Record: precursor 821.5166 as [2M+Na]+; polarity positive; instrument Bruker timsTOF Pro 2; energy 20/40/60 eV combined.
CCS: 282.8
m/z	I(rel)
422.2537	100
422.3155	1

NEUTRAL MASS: 399.2634
FORMULA: C22H33N5O2
FRAGMENTS: 422.2537 C22H33N5NaO2+
RDBE: 9
